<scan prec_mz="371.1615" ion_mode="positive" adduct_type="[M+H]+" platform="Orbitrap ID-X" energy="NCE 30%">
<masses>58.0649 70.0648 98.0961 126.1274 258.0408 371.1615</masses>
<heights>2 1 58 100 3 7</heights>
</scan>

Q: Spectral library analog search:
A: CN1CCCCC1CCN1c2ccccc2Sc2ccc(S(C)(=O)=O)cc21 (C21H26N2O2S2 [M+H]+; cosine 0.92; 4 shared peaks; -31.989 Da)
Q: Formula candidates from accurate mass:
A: C21H18N6O (0.0 ppm), C14H28Cl2N4O3 (+1.0 ppm), C21H26N2S2 (+1.3 ppm), C14H24F2N2O7 (-2.5 ppm), C15H28F2N2O2S2 (-4.9 ppm); 43 CHNOPSFCl formulas within 5 ppm
Q: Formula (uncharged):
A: C21H26N2S2
Q: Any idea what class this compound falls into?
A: Benzothiazines / Phenothiazines
Q: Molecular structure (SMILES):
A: CSc1ccc2c(c1)N(CCC1CCCCN1C)c1ccccc1S2
